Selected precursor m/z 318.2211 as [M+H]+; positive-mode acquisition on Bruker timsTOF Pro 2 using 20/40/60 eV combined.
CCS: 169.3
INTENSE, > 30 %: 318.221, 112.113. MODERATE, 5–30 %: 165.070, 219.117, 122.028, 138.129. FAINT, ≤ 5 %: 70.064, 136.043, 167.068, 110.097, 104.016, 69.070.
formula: C15H31N3O2S
smiles: CC1CCN(CC2CCCN(CCCS(N)(=O)=O)C2)CC1
